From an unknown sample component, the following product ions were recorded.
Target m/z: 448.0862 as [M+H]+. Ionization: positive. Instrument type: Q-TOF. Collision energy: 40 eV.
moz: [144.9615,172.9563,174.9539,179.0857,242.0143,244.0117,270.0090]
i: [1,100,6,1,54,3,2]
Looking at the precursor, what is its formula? C18H24Cl2N3O4S+
Which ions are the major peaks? 172.9563 C7H3Cl2O+
If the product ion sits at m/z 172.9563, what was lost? C11H21N3O3S
Neutral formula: C18H23Cl2N3O4S
Calc. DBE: 8
What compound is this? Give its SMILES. C1CCN(C(=O)C2CCCN2C(=O)c2cc(Cl)cc(Cl)c2)CC1CS(N)(=O)=O
